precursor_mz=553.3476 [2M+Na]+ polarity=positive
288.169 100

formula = C14H23N3O2
fragments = 288.169 C14H23N3NaO2+
instrument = Bruker timsTOF Pro 2
collision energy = stepped 20/40/60 eV
ccs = 242.8
